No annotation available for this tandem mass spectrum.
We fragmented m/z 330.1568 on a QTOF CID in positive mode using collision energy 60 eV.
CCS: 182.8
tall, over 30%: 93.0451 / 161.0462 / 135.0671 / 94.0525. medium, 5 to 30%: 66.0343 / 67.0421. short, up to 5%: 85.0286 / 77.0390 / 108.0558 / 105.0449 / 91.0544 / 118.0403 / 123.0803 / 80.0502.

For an [M+H]+ ion, the uncharged species has mass 330.1568 - 1.0073 = 329.1495 Da.
Accurate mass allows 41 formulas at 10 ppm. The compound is C16H19N5O3 (+2.2 ppm, 10 rings plus double bonds).
Subformula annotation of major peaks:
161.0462 C7H5N4O+, loss of C9H15NO2
135.0671 C6H7N4+, loss of C10H13NO3
85.0286 C4H5O2+, loss of C12H15N5O
77.0390 C6H5+, loss of C10H15N5O3
Rough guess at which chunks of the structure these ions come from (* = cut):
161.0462 *C(=O)Nc1nnc2ccccn12
135.0671 *Nc1nnc2ccccn12
Output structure N(C(=O)Nc1nnc2ccccn12)C(COC)c1ccc(CC)o1, formula C16H19N5O3.
